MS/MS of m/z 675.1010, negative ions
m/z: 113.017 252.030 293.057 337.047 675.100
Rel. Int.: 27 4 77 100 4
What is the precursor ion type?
[2M-H]-
Which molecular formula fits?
C15H12F2N2O3S
Inferred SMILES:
O=C(O)c1csc(CNC(=O)C2CC2c2ccc(F)cc2F)n1
Instrument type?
Bruker timsTOF Pro 2
Which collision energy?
20/40/60 eV combined
CCS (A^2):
246.7
